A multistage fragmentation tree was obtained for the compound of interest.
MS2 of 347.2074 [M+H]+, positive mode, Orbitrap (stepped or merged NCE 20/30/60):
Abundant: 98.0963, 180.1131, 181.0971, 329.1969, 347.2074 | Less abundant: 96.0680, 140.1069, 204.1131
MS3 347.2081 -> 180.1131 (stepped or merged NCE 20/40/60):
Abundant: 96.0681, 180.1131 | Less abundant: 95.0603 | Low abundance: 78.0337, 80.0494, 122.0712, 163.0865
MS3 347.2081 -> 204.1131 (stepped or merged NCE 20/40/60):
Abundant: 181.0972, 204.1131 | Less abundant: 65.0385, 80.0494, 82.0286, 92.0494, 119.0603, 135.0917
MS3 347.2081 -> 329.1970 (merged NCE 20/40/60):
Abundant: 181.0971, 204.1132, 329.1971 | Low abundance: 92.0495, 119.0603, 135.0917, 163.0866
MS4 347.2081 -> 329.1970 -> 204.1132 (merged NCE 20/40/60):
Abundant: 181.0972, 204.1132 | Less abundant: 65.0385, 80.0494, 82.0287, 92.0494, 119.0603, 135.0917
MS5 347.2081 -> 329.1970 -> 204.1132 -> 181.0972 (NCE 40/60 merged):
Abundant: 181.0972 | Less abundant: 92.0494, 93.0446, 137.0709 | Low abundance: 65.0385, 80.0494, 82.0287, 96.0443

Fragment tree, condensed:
C18H27N4O3+ -(C9H13NO2)-> C9H14N3O+
C18H27N4O3+ -(C7H13NO2)-> C11H14N3O+
C18H27N4O3+ -(H2O)-> C18H25N4O2+ -(C7H11NO)-> C11H14N3O+
1. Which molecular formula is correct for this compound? C18H26N4O3
2. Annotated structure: CC(=O)NC1(C(=O)Nc2ccc(N3CCOCC3)cn2)CCCCC1
